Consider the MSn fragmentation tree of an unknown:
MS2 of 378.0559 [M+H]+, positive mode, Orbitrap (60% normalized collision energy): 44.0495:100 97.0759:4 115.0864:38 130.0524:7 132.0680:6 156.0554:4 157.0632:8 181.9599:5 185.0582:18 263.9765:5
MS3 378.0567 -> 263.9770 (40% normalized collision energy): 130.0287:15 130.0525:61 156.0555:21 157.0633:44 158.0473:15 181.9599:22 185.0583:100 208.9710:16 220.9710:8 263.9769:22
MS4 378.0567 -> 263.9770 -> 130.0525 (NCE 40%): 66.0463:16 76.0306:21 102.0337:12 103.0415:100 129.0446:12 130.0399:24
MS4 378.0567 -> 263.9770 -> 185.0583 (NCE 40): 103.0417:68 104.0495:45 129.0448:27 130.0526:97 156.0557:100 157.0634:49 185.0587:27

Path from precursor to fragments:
C15H17BrN5O2+ -(C5H10N2O)-> C10H7BrN3O+ -(Br)-> C10H7N3O+
1. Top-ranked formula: C15H16BrN5O2
2. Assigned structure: c1nn(-c2ccccc2Br)cc1NC(=O)NC1CCN(C)C1=O
